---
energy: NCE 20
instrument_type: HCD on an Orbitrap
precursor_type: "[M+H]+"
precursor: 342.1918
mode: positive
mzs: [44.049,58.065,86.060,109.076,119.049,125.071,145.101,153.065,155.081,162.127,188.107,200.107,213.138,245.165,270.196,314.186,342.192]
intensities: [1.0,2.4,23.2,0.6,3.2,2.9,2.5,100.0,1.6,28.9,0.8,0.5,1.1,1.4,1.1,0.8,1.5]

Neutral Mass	341.1852
Precursor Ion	C18H24N5O2+
Formula	C18H23N5O2
Smiles	Cc1ccccc1C1CCN(C(=O)c2cn(CC(=O)N(C)C)nn2)C1
Name	N,N-dimethyl-2-{4-[3-(2-methylphenyl)pyrrolidine-1-carbonyl]-1H-1,2,3-triazol-1-yl}acetamide
